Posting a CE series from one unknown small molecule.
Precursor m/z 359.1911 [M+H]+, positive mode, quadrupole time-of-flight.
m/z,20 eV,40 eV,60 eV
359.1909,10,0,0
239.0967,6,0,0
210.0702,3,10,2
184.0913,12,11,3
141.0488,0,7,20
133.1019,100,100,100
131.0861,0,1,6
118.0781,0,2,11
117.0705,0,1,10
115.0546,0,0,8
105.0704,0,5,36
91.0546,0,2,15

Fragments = 184.0913 C8H14N3S+; 141.0488 C6H9N2S+; 133.1019 C10H13+; 118.0781 C9H10+; 117.0705 C9H9+; 105.0704 C8H9+; 91.0546 C7H7+
Formula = C19H26N4OS
Smiles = Cc1cc(C)c(CNC(=O)N2CCN(c3nc(C)cs3)CC2)c(C)c1
Name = 4-(4-methyl-1,3-thiazol-2-yl)-N-[(2,4,6-trimethylphenyl)methyl]piperazine-1-carboxamide
